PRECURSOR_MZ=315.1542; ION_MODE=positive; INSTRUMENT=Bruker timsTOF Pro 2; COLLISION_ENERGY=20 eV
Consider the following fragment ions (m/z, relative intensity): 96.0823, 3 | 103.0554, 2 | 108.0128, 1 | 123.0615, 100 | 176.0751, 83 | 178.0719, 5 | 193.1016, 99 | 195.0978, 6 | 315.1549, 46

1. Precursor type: [M+H]+
2. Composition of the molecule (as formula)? C15H23FN2O2S
3. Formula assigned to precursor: C15H24FN2O2S+
4. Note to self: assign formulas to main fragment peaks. 176.0751 C7H14NO2S+; 123.0615 C8H8F+; 96.0823 C6H10N+
5. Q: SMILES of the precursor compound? CC(NC1CCN(S(C)(=O)=O)CC1C)c1cccc(F)c1
